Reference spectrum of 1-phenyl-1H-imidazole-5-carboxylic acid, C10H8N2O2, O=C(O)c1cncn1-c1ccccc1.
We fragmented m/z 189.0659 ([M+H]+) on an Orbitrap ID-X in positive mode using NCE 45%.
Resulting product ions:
	91.0540 : 53
	95.0237 : 64 (C4H3N2O+)
	104.0492 : 37
	113.0343 : 41 (C4H5N2O2+)
	116.0493 : 100
	118.0649 : 91
	145.0759 : 81 (C9H9N2+)
	189.0658 : 90 (C10H9N2O2+)
